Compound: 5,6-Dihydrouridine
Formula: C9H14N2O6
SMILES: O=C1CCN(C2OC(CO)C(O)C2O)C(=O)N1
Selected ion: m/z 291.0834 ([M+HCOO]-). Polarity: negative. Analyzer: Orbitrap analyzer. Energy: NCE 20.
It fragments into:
41.998;82  44.998;65  84.009;161  112.040;23  113.036;53  129.019;33  155.046;205  174.041;185  245.077;1000
